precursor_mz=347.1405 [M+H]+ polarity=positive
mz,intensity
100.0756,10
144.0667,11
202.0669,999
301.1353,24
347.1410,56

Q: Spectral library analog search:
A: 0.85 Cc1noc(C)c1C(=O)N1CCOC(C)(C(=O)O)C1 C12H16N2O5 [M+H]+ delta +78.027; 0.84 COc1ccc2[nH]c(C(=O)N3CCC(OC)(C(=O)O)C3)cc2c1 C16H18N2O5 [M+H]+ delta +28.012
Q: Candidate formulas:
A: C9H21F2N6O4P (+0.7 ppm), C18H19FN2O4 (+1.0 ppm), C11H19FN8O2S (-1.0 ppm), C26H18O (-7.3 ppm); 77 CHNOPSFCl formulas within 10 ppm
Q: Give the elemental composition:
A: C18H19FN2O4
Q: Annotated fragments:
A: 202.0669 C12H9FNO+
Q: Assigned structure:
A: Cn1c(C(=O)N2CCOC(C)(C(=O)O)C2)ccc1-c1ccc(F)cc1
Q: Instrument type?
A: Bruker timsTOF Pro 2
Q: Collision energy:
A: 20 eV
Q: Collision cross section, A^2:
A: 179.3
